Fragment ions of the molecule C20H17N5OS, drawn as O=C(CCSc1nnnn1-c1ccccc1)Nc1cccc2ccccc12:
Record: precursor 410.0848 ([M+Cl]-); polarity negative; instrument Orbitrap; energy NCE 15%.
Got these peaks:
177.024	100
374.110	9
42.009	6
